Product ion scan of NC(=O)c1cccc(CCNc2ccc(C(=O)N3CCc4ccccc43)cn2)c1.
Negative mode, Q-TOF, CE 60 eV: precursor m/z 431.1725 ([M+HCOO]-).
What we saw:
# m/z	Relative
116.052	62
118.066	109
134.061	1000
238.098	41
